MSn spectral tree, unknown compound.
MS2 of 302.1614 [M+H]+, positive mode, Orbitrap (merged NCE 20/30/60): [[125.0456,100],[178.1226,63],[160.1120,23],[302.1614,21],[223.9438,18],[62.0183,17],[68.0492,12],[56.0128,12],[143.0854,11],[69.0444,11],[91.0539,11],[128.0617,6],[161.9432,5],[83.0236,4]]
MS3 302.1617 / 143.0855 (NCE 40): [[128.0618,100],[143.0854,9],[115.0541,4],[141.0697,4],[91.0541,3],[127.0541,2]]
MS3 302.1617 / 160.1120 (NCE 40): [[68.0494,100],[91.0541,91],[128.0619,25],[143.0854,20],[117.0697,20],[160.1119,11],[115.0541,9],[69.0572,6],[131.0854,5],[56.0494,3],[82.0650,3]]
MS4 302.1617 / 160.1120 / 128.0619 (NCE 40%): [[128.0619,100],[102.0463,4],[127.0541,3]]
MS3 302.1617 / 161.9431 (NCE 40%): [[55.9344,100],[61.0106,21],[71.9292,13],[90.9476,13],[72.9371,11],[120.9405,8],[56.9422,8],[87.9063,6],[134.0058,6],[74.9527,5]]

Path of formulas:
C15H20N5O2+, minus C4H9N5O2 gives C11H11+
C15H20N5O2+, minus C4H6N4O2 gives C11H14N+, minus CH6N gives C10H8+
Formula: C15H19N5O2
Name: rac-(3R,4S)-3-benzyl-4-hydroxy-N-(1-methyl-1H-1,2,3-triazol-5-yl)pyrrolidine-1-carboxamide
Smiles: Cn1nncc1NC(=O)N1CC(O)C(Cc2ccccc2)C1
